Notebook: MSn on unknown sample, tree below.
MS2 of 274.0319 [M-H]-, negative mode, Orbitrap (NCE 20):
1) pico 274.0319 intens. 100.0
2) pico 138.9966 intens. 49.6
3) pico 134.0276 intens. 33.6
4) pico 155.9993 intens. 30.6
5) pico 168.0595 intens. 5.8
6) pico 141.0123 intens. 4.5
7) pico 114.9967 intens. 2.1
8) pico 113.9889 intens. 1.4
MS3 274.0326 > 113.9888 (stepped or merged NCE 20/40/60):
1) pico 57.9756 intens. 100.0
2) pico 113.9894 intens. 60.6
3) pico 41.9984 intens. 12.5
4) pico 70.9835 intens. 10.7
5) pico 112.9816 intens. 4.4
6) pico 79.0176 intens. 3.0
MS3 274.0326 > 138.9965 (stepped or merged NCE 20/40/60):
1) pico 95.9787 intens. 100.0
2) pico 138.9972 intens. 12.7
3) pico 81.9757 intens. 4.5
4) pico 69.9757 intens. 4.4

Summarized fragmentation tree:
C9H12N3O3S2- -(C4H9NO2S)-> C5H3N2OS-
Question: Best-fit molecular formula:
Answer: C9H13N3O3S2
Question: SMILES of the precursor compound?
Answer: CC(=O)Nc1ncc(S(=O)(=O)NCC2CC2)s1
